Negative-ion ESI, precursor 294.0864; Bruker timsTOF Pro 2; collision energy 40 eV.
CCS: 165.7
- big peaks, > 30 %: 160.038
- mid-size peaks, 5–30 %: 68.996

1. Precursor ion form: [M-H]-
2. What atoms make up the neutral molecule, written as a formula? C14H12F3N3O
3. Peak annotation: 160.038 C7H5F3N-; 68.996 CF3-
4. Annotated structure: c1cccc(CNC(=O)c2ccc(C(F)(F)F)nc2C)n1
